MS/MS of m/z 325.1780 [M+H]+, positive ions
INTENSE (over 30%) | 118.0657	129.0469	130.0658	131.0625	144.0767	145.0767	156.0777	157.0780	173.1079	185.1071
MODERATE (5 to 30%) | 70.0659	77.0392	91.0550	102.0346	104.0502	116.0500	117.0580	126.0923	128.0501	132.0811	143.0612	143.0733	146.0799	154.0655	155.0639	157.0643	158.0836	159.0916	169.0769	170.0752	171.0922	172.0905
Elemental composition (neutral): C17H20N6O. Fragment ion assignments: 185.1071 C12H13N2+; 173.1079 C11H13N2+; 157.0780 C10H9N2+; 145.0767 C9H9N2+; 131.0625 C8H7N2+; 130.0658 C9H8N+; 129.0469 C8H5N2+; 118.0657 C8H8N+. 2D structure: CC(C(=O)N1CCCN(c2ccccc2C#N)CC1)n1cncn1. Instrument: Bruker timsTOF Pro 2. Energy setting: 60 eV. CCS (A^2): 173.2.
